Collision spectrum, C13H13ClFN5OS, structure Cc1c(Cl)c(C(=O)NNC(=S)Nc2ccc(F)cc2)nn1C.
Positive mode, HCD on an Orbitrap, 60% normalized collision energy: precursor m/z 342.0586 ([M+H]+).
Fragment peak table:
#Peak m/z|Intensity
56.0495|43
87.9948|21
96.0369|36
154.0121|92
157.0164|699
175.0270|1000
